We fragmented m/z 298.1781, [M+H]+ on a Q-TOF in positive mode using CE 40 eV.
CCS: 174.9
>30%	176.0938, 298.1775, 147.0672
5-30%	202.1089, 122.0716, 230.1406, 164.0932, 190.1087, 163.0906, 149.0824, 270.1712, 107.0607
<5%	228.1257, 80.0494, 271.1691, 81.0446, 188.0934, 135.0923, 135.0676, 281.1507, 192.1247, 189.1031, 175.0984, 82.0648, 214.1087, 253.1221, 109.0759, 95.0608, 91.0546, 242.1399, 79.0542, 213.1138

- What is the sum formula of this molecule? C15H19N7
- Putative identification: 1-{1,6-dimethyl-1H-pyrazolo[3,4-d]pyrimidin-4-yl}-4-(1H-pyrazol-4-yl)piperidine
- What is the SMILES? Cc1nc(N2CCC(c3cn[nH]c3)CC2)c2cnn(C)c2n1
